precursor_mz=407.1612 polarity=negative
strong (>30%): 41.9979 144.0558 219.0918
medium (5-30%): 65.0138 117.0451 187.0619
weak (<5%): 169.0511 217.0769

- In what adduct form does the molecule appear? [M-H]-
- Neutral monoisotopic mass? 408.1699
- Anyone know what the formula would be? C24H20N6O
- Precursor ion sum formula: C24H19N6O-
- Present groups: amide, benzene ring, pyridine, imidazole, pyrazole
- Best-matching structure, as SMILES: [nH]1nc(-c2ccccn2)cc1C(=O)NC(Cc1ccccc1)c1nc2ccccc2[nH]1
- MS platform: Orbitrap ID-X
- Which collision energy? NCE 60%
